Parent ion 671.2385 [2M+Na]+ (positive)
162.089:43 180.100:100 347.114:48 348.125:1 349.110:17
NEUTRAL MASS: 324.1241
FORMULA: C16H21ClN2O3
SMILES: O=C(O)CCC1CCCCN1C(=O)NCc1cccc(Cl)c1
NAME: 3-(1-{[(3-chlorophenyl)methyl]carbamoyl}piperidin-2-yl)propanoic acid
INSTRUMENT: Bruker timsTOF Pro 2
COLLISION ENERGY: 60 eV
CCS: 241.9
